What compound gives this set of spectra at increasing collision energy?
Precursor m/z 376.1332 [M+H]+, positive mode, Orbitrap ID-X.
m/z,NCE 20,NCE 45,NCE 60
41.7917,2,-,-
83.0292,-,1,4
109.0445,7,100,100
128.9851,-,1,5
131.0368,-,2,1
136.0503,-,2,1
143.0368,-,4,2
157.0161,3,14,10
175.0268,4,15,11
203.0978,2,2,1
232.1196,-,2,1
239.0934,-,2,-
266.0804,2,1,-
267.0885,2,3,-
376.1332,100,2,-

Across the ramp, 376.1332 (C18H20ClFN5O+) is the base peak at the low end and 109.0445 (C7H6F+) at the high end.
Formula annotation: C18H19ClFN5O. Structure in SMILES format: CCn1cc(Cl)c(C(=O)Nc2c(C)nn(Cc3cccc(F)c3)c2C)n1.
